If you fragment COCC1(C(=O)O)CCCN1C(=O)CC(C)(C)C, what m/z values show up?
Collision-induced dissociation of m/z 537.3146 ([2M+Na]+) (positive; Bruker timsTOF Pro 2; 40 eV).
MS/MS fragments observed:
mass_to_charge: [182.078, 248.125, 280.151]
y: [10, 9, 100]
CCS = 223.2
